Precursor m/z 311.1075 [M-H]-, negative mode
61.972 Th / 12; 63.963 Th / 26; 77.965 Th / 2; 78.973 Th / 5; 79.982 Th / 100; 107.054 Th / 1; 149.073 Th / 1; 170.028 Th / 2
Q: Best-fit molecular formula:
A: C14H20N2O4S
Q: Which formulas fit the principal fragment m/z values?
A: 79.982 H2NO2S-, 63.963 O2S-, 61.972 NOS-
Q: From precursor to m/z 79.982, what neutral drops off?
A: C14H17NO2
Q: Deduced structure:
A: Cc1ccc(S(N)(=O)=O)c(C(=O)NC2CCCOCC2)c1
Q: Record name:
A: 5-methyl-N-(oxepan-4-yl)-2-sulfamoylbenzamide
Q: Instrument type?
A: Bruker timsTOF Pro 2
Q: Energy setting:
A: 60 eV
Q: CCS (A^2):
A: 181.3
